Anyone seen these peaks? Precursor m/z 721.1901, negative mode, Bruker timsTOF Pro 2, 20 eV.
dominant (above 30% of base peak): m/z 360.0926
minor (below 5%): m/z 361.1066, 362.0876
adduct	[2M-H]-
neutral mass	361.0984
formula	C18H19NO5S
